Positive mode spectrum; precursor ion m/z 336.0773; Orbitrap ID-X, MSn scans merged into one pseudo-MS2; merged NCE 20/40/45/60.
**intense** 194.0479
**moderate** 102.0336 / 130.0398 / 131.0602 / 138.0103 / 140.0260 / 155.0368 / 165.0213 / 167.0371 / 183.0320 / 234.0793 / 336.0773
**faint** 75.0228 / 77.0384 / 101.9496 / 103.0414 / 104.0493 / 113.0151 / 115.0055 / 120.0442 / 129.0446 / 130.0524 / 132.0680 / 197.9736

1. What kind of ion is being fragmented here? [M+H]+
2. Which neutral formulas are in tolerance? C10H14FN5O5S (+0.2 ppm), C15H15Cl2N5 (-1.3 ppm), C9H18FNO9S (+4.2 ppm); 47 CHNOPSFCl formulas within 5 ppm
3. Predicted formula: C15H15Cl2N5
4. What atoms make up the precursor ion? C15H16Cl2N5+
5. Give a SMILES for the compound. Cc1nc(N2CC(Cn3cc(Cl)cn3)C2)c(C#N)c(C)c1Cl
